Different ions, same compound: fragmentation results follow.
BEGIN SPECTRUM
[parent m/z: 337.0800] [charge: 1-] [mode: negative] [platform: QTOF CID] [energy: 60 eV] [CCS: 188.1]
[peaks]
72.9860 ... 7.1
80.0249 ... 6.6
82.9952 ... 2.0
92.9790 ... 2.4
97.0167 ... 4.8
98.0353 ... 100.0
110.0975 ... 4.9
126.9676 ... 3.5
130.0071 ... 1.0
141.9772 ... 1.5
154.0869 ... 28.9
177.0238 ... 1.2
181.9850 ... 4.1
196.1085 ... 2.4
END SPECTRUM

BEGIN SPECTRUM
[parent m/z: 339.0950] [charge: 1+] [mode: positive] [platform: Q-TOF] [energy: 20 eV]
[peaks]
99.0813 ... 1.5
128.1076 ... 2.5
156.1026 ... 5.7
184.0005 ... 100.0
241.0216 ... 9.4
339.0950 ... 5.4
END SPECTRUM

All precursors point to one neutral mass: 338.0873 from 337.0800 as [M-H]-; 338.0877 from 339.0950 as [M+H]+.
{"formula": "C14H18N4O2S2", "fragments": "from the [M+H]+ precursor, 241.0216 C8H9N4OS2+; 184.0005 C6H6N3S2+; 156.1026 C8H14NO2+", "smiles": "CC(C)(C)CC(=O)NCC(=O)Nc1nnc(-c2ccsc2)s1"}
